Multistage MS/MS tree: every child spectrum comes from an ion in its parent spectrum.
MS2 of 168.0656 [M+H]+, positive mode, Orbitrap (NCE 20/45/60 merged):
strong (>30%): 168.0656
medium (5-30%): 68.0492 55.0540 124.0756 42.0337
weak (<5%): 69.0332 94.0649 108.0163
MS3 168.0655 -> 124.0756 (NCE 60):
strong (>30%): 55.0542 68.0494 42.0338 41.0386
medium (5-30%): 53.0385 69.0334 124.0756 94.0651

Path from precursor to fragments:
C8H10NO3+ -(CO2)-> C7H10NO+
Formula	C8H9NO3
Smiles	Cc1nc(C2CC2)oc1C(=O)O
